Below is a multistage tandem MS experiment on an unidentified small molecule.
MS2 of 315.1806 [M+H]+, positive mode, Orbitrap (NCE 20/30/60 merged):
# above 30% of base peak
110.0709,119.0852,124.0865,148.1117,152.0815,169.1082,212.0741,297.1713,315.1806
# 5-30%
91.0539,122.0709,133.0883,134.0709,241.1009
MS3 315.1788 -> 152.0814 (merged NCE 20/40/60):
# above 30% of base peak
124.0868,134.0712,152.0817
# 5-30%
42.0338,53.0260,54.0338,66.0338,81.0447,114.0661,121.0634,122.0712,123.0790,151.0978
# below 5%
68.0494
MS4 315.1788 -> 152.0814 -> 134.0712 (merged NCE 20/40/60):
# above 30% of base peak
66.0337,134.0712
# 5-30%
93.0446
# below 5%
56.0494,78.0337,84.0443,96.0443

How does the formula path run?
C17H23N4O2+ -(C10H13NO)-> C7H10N3O+ -(H2O)-> C7H8N3+
FORMULA: C17H22N4O2
SMILES: Cc1nc(C2COCC2NC(=O)Cc2ccc(C)c(C)c2)n[nH]1
